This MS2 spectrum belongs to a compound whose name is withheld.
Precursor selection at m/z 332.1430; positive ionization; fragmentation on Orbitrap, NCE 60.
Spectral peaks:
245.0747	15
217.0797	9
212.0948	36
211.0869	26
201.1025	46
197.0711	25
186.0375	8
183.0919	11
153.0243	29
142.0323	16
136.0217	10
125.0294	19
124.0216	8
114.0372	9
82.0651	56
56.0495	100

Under [M+H]+, neutral M equals 332.1430 - 1.0073 = 331.1357 Da.
Exam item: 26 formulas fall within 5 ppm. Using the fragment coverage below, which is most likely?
C9H23ClFN7OS 0.0 ppm, 77%
C8H23FN7O2PS +0.5 ppm, 87%
C17H21N3O2S +0.8 ppm, 100%
C12H22ClN7S +3.4 ppm, 77%
Going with C17H21N3O2S here - most fragments fit it, +0.8 ppm off, RDBE 9.
Diagnostic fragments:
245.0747 C13H13N2OS+, loss of morpholine (C4H9NO)
217.0797 C12H13N2S+, loss of C5H9NO2
201.1025 C12H13N2O+, loss of C5H9NOS
183.0919 C12H11N2+, loss of C5H11NO2S
153.0243 C7H7NOS+, loss of C10H15N2O
142.0323 C6H8NOS+, loss of C11H14N2O
125.0294 C6H7NS+, loss of C11H15N2O2
114.0372 C5H8NS+, loss of C12H14N2O2
56.0495 C3H6N+, loss of C14H16N2O2S
Proposed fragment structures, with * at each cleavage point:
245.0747 *C(=S)Cc1c(C)n(C)n(-c2ccccc2)c1=O
201.1025 *Cc1c(C)n(C)n(-c2ccccc2)c1=O
142.0323 *CC(=S)N1CCOCC1
Answer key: 1,5-dimethyl-4-[2-(4-morpholinyl)-2-thioxoethyl]-2-phenyl-1,2-dihydro-3H-pyrazol-3-one (C17H21N3O2S); SMILES n1(-c2ccccc2)c(=O)c(CC(=S)N2CCOCC2)c(C)n1C
